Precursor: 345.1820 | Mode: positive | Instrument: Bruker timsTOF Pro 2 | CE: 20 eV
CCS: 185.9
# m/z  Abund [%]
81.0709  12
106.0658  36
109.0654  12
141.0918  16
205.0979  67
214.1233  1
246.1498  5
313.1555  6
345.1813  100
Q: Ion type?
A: [M+H]+
Q: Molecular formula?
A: C19H24N2O4
Q: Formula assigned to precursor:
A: C19H25N2O4+
Q: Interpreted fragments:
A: 313.1555 C18H21N2O3+, 246.1498 C15H20NO2+, 205.0979 C11H13N2O2+, 141.0918 C8H13O2+, 109.0654 C7H9O+, 106.0658 C7H8N+, 81.0709 C6H9+
Q: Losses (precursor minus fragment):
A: CH4O (methanol) to 313.1555
Q: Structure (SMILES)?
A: COC(=O)C1CCC(Nc2ccc(CC3CC(=O)NC3=O)cc2)CC1
